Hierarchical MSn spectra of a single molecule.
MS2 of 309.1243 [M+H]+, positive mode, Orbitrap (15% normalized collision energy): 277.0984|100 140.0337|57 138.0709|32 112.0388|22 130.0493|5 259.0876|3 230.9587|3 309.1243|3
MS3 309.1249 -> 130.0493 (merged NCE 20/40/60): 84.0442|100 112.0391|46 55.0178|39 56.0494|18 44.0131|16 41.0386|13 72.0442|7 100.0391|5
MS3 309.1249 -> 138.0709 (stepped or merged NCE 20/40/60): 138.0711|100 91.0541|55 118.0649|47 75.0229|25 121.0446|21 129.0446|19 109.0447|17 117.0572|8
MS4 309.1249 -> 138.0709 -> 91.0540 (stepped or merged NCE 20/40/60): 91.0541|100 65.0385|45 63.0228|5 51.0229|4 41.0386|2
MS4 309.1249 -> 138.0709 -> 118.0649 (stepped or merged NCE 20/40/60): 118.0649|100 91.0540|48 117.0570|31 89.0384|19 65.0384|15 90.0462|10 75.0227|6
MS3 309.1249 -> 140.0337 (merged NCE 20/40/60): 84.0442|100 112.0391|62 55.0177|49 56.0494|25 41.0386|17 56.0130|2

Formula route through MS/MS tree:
C15H18FN2O4+ -(C7H9NO4)-> C8H9FN+ -(CH2FN)-> C7H7+
C15H18FN2O4+ -(C7H9NO4)-> C8H9FN+ -(FH)-> C8H8N+
C15H18FN2O4+ -(C9H12FNO)-> C6H6NO3+
Question: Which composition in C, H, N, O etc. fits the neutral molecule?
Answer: C15H17FN2O4
Question: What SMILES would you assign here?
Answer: COC(CNC(=O)CN1C(=O)CCC1=O)c1cccc(F)c1
